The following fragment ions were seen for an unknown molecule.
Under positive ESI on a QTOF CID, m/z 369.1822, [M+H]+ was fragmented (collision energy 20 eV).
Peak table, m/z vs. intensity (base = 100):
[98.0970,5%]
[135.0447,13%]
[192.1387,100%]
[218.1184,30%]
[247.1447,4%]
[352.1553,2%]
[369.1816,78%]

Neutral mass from [M+H]+: 369.1822 - 1.0073 = 368.1749 Da.
The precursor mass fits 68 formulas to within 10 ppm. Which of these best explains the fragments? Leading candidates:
C18H25FN2O5 +0.5 ppm, 100%
C14H24N8O2S +1.7 ppm, 100%
C19H21FN6O -3.2 ppm, 100%
C21H24N2O4 +3.6 ppm, 100%
Rather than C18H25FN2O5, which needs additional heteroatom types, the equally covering C21H24N2O4 is selected (+3.6 ppm, RDBE 11).
Consistent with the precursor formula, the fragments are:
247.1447 C14H19N2O2+, loss of C7H6O2
218.1184 C13H16NO2+, loss of C8H9NO2
192.1387 C12H18NO+, loss of C9H7NO3
135.0447 C8H7O2+, loss of C13H18N2O2
98.0970 C6H12N+, loss of C15H13NO4
The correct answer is N-[(1,3-dioxaindan-4-yl)methyl]-4-(phenoxymethyl)piperidine-1-carboxamide, C21H24N2O4, SMILES O=C(NCc1cccc2c1OCO2)N1CCC(COc2ccccc2)CC1.
